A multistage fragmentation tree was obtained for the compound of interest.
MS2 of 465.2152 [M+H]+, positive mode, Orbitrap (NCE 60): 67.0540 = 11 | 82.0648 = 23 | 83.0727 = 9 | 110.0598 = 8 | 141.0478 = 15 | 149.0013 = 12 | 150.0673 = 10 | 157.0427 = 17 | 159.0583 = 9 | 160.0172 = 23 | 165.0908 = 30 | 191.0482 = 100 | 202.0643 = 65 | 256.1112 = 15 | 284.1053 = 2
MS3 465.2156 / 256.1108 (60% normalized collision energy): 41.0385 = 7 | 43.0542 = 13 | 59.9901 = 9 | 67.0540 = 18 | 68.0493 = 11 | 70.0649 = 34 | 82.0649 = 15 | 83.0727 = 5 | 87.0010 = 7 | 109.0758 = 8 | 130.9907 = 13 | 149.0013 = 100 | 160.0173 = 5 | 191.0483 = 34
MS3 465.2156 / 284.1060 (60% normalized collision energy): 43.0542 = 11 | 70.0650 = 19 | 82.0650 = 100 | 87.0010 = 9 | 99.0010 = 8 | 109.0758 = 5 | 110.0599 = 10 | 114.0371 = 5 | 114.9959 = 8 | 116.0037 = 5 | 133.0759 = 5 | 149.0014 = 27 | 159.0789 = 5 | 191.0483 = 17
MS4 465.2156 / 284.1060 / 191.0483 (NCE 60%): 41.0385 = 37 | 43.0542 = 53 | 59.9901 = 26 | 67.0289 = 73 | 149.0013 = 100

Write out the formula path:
C22H33N4O5S+, minus C11H15NO3 gives C11H18N3O2S+
C22H33N4O5S+, minus C10H15NO2 gives C12H18N3O3S+, minus C6H7N gives C6H11N2O3S+
{"formula": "C22H32N4O5S", "name": "N-[2-(3,4-DIMETHOXYPHENYL)ETHYL]-1-{[1-(PROPAN-2-YL)-1H-IMIDAZOL-4-YL]SULFONYL}PIPERIDINE-4-CARBOXAMIDE", "smiles": "C(Cc1ccc(OC)c(OC)c1)NC(=O)C1CCN(S(=O)(=O)c2cn(C(C)C)cn2)CC1"}
